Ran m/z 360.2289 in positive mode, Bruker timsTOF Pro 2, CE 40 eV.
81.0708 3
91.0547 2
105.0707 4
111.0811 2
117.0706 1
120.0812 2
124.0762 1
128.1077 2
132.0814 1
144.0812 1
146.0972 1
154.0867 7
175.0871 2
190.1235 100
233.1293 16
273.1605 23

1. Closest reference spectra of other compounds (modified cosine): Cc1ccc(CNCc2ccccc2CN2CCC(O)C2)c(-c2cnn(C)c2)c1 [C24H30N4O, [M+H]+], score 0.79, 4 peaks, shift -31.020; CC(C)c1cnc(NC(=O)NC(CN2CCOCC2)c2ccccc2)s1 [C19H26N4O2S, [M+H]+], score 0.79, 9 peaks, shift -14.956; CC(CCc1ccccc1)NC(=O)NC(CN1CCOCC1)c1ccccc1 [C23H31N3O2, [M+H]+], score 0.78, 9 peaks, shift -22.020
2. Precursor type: [M+H]+
3. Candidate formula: C20H29N3O3
4. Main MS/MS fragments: 273.1605 C16H21N2O2+, 233.1293 C13H17N2O2+, 190.1235 C12H16NO+, 154.0867 C8H12NO2+, 105.0707 C8H9+
5. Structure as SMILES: O=C(NC(CN1CCOCC1)c1ccccc1)N1CC2(CCOCC2)C1
